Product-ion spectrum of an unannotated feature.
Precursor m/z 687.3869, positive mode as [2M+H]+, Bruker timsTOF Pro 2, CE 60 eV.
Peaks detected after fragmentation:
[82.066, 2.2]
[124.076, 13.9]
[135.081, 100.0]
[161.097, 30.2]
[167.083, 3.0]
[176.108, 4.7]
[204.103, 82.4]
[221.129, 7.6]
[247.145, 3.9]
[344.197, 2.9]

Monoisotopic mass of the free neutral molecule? 343.1896. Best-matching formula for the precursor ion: C38H51N6O6+. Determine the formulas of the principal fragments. 221.129 C12H17N2O2+, 204.103 C12H14NO2+, 161.097 C11H13O+, 135.081 C9H11O+, 124.076 C7H10NO+. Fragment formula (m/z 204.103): C12H14NO2+. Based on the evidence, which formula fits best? C19H25N3O3. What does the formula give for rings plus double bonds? 9. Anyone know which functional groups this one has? methoxy; urea; benzene ring. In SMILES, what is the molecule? COc1ccc2c(c1)CCCN(C(=O)NC(C)c1c(C)noc1C)C2.
